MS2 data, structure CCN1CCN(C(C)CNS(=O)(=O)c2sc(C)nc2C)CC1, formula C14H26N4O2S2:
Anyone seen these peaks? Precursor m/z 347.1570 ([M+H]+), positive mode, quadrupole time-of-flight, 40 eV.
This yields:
[84.081:17] [98.097:11] [112.022:11] [115.123:27] [141.139:17] [155.155:18] [175.984:100] [347.158:13]
